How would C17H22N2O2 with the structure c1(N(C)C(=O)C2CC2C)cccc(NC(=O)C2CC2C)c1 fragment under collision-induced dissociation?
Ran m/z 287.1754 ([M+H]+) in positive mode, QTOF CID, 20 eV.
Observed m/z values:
+++, over 30% | 205.1340 / 231.1141 / 287.1757
++, 5 to 30% | 83.0505 / 149.0719 / 203.1186 / 206.1327 / 269.1662
+, up to 5% | 96.0816 / 123.0925 / 188.1080 / 213.1032
